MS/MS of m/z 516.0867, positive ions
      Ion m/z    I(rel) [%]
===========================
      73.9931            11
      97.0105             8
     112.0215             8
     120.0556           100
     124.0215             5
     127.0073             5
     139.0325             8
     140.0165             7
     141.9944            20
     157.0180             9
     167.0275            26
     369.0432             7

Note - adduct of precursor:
[M]+
Empirical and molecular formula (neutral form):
C19H18N9O5S2+
Assign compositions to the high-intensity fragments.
369.0432 C12H13N6O4S2+, 167.0275 C7H7N2OS+, 157.0180 C4H5N4OS+, 141.9944 C3H2N4OS+, 140.0165 C6H6NOS+, 127.0073 C3H3N4S+, 120.0556 C6H6N3+, 112.0215 C5H6NS+
Proposed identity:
Cefozopran
What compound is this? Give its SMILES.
CON=C(C(=O)NC1C(=O)N2C(C(=O)O)=C(C[n+]3ccn4ncccc43)CSC12)c1nsc(N)n1
Instrument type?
Orbitrap ID-X
Collision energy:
NCE 15/20/60 merged
